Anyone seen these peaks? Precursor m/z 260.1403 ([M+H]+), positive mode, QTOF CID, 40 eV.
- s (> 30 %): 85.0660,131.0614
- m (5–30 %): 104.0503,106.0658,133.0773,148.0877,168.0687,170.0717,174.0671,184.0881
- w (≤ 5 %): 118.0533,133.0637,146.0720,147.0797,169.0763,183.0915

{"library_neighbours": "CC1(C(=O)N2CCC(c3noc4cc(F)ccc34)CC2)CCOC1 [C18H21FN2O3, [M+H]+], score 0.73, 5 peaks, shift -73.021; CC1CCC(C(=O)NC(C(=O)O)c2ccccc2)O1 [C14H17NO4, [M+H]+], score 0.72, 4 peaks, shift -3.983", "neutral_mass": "259.1321", "formula": "C14H17N3O2", "smiles": "CCc1cccnc1-c1noc(C(OC)C2CC2)n1"}
